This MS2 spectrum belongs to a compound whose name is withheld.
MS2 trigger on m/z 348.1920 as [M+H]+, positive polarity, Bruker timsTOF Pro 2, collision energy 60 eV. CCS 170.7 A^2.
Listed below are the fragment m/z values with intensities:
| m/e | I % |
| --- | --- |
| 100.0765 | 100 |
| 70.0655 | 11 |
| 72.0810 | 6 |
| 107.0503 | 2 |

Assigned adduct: [M+H]+. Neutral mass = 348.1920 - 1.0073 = 347.1847 Da.
Searched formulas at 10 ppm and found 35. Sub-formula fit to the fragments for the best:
C18H25N3O4 +0.6 ppm, 100%
C11H25N9O2S -1.3 ppm, 100%
C15H26FN3O5 -2.7 ppm, 100%
C14H21N9O2 +8.4 ppm, 100%
C14H21N9O2 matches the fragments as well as C18H25N3O4; still, the formula is C18H25N3O4 (+0.6 ppm, RDBE 8).
Top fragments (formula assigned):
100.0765 C5H10NO+, loss of C13H16N2O3; methylene-morpholinium
72.0810 C4H10N+, loss of C14H16N2O4
70.0655 C4H8N+, loss of C14H18N2O4
Interpreted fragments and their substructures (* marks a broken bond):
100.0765 *CN1CCOCC1
Spectrum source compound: O=C(Cc1ccccc1O)N1CCN(C(=O)CN2CCOCC2)CC1, C18H25N3O4.
